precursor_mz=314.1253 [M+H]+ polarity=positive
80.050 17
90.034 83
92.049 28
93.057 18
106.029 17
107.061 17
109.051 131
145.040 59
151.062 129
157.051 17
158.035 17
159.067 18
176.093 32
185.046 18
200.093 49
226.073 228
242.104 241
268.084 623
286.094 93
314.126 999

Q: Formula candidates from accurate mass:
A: C12H24FNO3S2 (-0.4 ppm), C8H21ClN7O2P (-0.8 ppm), C15H15N5O3 (+1.7 ppm), C12H25ClNO4P (-9.4 ppm), C10H13F2N9O (-9.9 ppm); 37 CHNOPSFCl formulas within 10 ppm
Q: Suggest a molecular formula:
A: C15H15N5O3
Q: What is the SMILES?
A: CCOC(=O)Nc1ccc(Oc2cc(C)nc3ncnn23)cc1
Q: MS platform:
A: Bruker timsTOF Pro 2
Q: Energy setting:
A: 20/40/60 eV combined
Q: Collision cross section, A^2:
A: 181.1
